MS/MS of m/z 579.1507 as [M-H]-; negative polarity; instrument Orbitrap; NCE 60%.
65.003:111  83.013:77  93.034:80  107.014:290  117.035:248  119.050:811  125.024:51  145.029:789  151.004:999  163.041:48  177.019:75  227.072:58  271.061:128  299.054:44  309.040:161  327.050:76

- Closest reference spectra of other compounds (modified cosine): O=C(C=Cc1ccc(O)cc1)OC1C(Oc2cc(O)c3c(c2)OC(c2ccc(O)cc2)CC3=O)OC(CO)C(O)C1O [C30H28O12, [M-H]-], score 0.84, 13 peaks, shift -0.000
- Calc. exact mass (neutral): 580.1581
- Identify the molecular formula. C30H28O12
- Ion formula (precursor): C30H27O12-
- What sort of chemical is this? Flavonoids / Flavonoid glycosides
- What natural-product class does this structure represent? Shikimates and Phenylpropanoids > Flavonoids > Flavanones
- Structural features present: ester, ketone, phenol, alcohol, benzene ring
- Can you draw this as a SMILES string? O=C(C=Cc1ccc(O)cc1)OC1C(O)C(CO)OC(Oc2cc(O)c3c(c2)OC(c2ccc(O)cc2)CC3=O)C1O
- Molecule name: 7-[3-O-(4-Hydroxycinnamoyl)-beta-D-glucopyranosyloxy]-4',5-dihydroxyflavanone
- Best-documented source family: Euphorbiaceae
